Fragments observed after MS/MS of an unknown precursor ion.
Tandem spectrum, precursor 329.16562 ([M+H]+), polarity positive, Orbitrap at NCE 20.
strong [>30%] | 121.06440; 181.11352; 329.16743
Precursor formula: C19H22FN2O2+. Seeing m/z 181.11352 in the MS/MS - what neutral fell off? C9H8O2. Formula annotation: C19H21FN2O2. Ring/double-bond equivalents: 10. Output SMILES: O(C)c1ccccc1CC(=O)N1CCN(c2ccc(F)cc2)CC1.
